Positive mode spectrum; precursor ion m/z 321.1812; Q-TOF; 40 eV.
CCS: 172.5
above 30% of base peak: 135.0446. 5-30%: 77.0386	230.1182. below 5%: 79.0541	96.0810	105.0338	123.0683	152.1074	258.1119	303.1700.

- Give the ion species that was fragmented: [M+H]+
- Exact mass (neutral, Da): 320.1736
- Label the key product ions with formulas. 230.1182 C14H16NO2+; 135.0446 C8H7O2+; 79.0541 C6H7+; 77.0386 C6H5+
- Interpret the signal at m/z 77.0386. C6H5+
- Elemental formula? C17H24N2O4
- IHD? 7
- Functional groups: amide; alcohol; tertiary amine; benzene ring; piperidine
- Canonical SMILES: c1(CN2CCCC(O)(CC(=O)N(C)C)C2)cccc2c1OCO2
- Record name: 2-{1-[(1,3-dioxaindan-4-yl)methyl]-3-hydroxypiperidin-3-yl}-N,N-dimethylacetamide
